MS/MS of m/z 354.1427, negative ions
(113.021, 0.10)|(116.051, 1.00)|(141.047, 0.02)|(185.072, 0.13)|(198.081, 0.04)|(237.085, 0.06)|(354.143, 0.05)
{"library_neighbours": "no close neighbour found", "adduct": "[M-H]-", "neutral_mass": "355.1496", "candidate_formulas": "C14H24ClF6N (-0.5 ppm), C20H19F2N3O (+1.0 ppm), C20H22FN3S (-5.3 ppm), C16H25ClF3NO2 (-7.4 ppm), C11H22F5N3O4 (-8.6 ppm); 59 CHNOPSFCl formulas within 10 ppm", "formula": "C20H19F2N3O", "fragments": "185.072 C11H9N2O-, 116.051 C8H6N-, 113.021 C6H3F2-", "smiles": "Cc1cc(C#N)ccc1C(=O)NC1CCN(C)C1c1ccc(F)c(F)c1", "instrument": "Bruker timsTOF Pro 2", "collision_energy": "40 eV", "ccs": "185.5"}
